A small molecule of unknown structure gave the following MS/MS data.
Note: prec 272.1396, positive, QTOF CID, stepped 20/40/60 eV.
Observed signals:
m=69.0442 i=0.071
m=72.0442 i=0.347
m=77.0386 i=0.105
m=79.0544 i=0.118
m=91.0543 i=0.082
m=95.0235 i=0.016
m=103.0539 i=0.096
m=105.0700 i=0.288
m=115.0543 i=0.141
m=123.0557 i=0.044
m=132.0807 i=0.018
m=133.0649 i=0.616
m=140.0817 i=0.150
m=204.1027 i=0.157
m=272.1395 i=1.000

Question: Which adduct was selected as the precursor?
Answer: [M+H]+
Question: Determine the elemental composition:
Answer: C15H17N3O2
Question: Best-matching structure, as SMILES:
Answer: O=C(CCn1ccnc1)NC1c2ccccc2CC1O
Question: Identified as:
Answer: N-[(1S,2R)-2-hydroxy-2,3-dihydro-1H-inden-1-yl]-3-(1H-imidazol-1-yl)propanamide
